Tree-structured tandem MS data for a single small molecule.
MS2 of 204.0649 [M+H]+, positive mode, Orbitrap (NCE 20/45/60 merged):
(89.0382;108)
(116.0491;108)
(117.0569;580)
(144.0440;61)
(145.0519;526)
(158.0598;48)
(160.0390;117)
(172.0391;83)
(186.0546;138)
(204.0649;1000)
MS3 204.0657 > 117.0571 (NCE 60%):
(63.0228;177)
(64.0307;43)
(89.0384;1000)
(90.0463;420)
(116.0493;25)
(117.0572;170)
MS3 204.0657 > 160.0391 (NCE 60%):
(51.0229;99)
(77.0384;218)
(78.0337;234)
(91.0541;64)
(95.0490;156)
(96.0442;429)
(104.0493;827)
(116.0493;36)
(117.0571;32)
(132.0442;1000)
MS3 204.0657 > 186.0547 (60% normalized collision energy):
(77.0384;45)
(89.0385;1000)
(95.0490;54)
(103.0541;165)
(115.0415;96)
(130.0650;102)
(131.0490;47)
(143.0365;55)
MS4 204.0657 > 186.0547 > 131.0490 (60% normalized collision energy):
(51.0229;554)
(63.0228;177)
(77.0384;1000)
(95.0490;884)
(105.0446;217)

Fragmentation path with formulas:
C11H10NO3+ -(C3H3O3)-> C8H7N+
C11H10NO3+ -(C2H4O)-> C9H6NO2+
C11H10NO3+ -(H2O)-> C11H8NO2+ -(C2HNO)-> C9H7O+
formula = C11H9NO3
name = 2-methyl-1-oxo-1,2-dihydroisoquinoline-4-carboxylic acid
smiles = Cn1cc(C(=O)O)c2ccccc2c1=O
